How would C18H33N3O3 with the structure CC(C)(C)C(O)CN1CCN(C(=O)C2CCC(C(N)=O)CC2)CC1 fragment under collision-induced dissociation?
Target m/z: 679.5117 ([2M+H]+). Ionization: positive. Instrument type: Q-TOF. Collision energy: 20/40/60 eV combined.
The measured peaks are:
(340.259, 1.000) "C18H34N3O3+";(323.232, 0.094) "C18H31N2O3+";(187.182, 0.027) "C10H23N2O+";(188.191, 0.025);(253.158, 0.022)
CCS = 275.4
